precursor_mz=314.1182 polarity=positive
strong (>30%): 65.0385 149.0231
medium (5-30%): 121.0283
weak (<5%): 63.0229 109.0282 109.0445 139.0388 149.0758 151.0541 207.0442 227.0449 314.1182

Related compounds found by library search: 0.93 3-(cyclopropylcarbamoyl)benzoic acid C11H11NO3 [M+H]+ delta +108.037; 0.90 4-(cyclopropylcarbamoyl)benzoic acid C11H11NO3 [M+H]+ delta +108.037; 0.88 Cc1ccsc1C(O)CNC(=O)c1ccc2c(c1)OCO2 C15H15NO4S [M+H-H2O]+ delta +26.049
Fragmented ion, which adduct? [M+H]+
Neutral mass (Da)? 313.1114
Neutral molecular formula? C18H16FNO3
Assigned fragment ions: 149.0231 C8H5O3+; 121.0283 C7H5O2+; 109.0445 C7H6F+; 109.0282 C6H5O2+; 65.0385 C5H5+
What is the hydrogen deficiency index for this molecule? 11
Suggested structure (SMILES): O=C(NCC1(c2ccc(F)cc2)CC1)c1ccc2c(c1)OCO2
MS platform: Orbitrap ID-X, MSn scans merged into one pseudo-MS2
Which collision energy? stepped or merged NCE 20/30/40/60
